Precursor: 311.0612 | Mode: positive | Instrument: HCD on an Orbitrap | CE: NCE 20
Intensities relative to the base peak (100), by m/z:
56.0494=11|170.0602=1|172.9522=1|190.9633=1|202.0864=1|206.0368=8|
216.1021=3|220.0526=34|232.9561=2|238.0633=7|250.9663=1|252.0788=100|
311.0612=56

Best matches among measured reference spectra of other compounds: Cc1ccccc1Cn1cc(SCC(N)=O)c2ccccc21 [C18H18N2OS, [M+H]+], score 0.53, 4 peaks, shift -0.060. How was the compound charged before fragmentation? [M+H]+. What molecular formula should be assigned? C14H15ClN2O2S. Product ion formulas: 252.0788 C13H15ClNO2+, 238.0633 C12H13ClNO2+, 220.0526 C12H11ClNO+, 206.0368 C11H9ClNO+. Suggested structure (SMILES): COC(=O)C1=C(C)N(C)C(=S)NC1c1ccccc1Cl.
